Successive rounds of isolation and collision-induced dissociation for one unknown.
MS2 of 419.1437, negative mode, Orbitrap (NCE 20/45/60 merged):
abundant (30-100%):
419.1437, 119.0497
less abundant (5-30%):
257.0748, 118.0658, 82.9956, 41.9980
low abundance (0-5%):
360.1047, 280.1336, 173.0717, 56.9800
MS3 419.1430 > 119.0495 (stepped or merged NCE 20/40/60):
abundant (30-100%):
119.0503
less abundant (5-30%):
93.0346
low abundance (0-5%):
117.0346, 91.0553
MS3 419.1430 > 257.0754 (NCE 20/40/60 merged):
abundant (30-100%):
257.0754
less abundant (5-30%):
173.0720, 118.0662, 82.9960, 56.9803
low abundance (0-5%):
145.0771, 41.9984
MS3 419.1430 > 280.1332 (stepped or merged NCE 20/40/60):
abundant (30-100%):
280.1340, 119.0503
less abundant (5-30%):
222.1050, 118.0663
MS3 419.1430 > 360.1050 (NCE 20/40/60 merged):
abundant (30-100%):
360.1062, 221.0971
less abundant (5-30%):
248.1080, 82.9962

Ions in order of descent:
C24H23N2O3S- -(C16H16N2O2S)-> C8H7O-
C24H23N2O3S- -(C10H10O2)-> C14H13N2OS-
C24H23N2O3S- -(C6H5NOS)-> C18H18NO2-
C24H23N2O3S- -(C2H5NO)-> C22H18NO2S-
Precursor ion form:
[M-H]-
Write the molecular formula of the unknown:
C24H24N2O3S
Report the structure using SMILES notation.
COc1ccc(CCC(=O)Nc2ccc3c(c2)CN(C(=O)c2cccs2)CC3)cc1
